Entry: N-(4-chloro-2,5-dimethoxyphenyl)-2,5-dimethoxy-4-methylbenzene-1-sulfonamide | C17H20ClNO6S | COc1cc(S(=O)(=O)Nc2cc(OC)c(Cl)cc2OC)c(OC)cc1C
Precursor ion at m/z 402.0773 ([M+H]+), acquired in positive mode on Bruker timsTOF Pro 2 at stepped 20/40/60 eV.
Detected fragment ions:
low [below 5%]: 93.057 109.065 [C7H9O+] 128.998 186.032 [C8H9ClNO2+] | mid [5-30%]: 108.044 123.068 [C7H9NO+] 144.021 [C6H7ClNO+] | high [above 30% of base peak]: 137.060 [C8H9O2+] 152.084 172.016 [C7H7ClNO2+] 187.040
